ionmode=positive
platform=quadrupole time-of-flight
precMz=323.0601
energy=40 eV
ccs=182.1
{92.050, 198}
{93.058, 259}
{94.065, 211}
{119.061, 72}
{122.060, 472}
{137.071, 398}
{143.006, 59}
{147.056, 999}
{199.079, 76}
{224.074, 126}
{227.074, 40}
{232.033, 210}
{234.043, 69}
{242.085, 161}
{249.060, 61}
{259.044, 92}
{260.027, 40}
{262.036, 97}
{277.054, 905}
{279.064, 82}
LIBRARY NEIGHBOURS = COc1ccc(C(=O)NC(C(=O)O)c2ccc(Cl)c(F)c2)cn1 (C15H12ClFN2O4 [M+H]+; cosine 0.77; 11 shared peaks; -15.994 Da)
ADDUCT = [M+H]+
FORMULA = C15H12ClFN2O3
FRAGMENTS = 277.054 C14H11ClFN2O+, 147.056 C8H7N2O+, 137.071 C7H9N2O+, 122.060 C7H8NO+, 93.058 C6H7N+
SMILES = Cc1ccc(C(=O)NC(C(=O)O)c2ccc(Cl)c(F)c2)cn1
